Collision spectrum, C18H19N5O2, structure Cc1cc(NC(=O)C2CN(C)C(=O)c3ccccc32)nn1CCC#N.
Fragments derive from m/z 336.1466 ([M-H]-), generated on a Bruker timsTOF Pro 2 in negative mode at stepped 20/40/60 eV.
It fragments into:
M/Z        Abund (%)  Annotation
103.056    29         C8H7-
122.036    65         C5H4N3O-
158.060    12         C10H8NO-
160.077    48         C10H10NO-
283.121    100        C15H15N4O2-
CCS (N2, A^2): 201.1
